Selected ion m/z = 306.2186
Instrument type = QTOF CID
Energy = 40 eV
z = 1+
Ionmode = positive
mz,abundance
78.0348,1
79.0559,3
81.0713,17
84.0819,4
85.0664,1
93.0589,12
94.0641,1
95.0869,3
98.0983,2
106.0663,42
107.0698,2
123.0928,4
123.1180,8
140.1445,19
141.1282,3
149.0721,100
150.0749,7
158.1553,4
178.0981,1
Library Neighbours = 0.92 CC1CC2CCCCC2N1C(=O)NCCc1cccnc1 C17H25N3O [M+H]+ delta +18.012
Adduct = [M+H]+
Formula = C17H27N3O2
Name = 2-(hydroxymethyl)-2-(2-methylpropyl)-N-[2-(pyridin-3-yl)ethyl]pyrrolidine-1-carboxamide
Smiles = n1cccc(CCNC(=O)N2CCCC2(CO)CC(C)C)c1
